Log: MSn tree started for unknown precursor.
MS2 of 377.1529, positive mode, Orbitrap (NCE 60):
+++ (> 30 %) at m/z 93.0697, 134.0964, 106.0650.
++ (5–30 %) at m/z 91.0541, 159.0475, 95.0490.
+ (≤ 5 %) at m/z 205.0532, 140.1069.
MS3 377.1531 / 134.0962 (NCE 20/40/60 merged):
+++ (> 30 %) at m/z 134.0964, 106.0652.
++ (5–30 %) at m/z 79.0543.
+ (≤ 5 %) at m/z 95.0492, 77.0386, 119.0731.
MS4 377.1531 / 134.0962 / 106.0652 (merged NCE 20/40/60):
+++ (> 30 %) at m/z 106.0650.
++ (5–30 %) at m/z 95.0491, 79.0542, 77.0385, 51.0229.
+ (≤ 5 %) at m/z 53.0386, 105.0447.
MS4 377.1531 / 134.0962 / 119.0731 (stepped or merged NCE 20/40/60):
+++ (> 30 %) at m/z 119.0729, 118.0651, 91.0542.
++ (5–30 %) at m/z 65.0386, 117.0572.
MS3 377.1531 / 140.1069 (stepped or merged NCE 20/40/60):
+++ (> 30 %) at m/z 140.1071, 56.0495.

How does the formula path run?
C19H25N2O4S+, minus C10H13NO4S gives C9H12N+, minus C2H4 gives C7H8N+
C19H25N2O4S+, minus C10H13NO4S gives C9H12N+, minus CH3 gives C8H9N+
C19H25N2O4S+, minus C11H11NO3S gives C8H14NO+
What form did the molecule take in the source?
[M+H]+
Neutral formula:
C19H24N2O4S
Write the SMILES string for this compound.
O=C(NCC(=O)N1CCCc2ccccc21)C1CC12CCS(=O)(=O)CC2
